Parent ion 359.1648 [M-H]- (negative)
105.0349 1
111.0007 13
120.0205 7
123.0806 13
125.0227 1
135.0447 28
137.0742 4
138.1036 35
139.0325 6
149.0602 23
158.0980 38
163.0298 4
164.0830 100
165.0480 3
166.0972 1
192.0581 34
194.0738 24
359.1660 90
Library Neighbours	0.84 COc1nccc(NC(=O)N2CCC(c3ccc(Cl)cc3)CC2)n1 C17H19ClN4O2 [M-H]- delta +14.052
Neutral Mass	360.1717
Formula	C19H25ClN4O
Fragments	194.0738 C11H13ClN-; 192.0581 C11H11ClN-; 164.0830 C8H10N3O-; 158.0980 C11H12N-; 139.0325 C8H8Cl-; 138.1036 C7H12N3-; 120.0205 C5H2N3O-; 111.0007 C6H4Cl-
Rdbe	9
Groups	urea; benzene ring; piperidine; pyrazole; aryl chloride
Smiles	CCCc1cc(NC(=O)N2CCC(c3ccc(Cl)cc3)CC2)n(C)n1
Instrument	Bruker timsTOF Pro 2
Collision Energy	40 eV
Ccs	201.1
